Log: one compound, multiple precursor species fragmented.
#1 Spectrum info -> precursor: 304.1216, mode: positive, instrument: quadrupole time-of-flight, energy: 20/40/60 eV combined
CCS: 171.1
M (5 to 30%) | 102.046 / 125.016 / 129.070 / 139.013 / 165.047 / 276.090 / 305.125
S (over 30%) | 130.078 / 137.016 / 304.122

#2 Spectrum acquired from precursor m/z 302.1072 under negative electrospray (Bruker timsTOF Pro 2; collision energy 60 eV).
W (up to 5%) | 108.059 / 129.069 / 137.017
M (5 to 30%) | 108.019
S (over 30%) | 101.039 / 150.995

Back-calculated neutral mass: 303.1143 from 304.1216 as [M+H]+, 303.1145 from 302.1072 as [M-H]-.
Formula	C16H18ClN3O
Fragments	from the [M-H]- precursor, 150.995 C8H4ClO-; 129.069 C10H9-; 108.019 C4H2N3O-; 101.039 C8H5-
Smiles	CCn1nccc1NC(=O)C1(c2ccc(Cl)cc2)CCC1
Name	1-(4-chlorophenyl)-N-(1-ethyl-1H-pyrazol-5-yl)cyclobutane-1-carboxamide
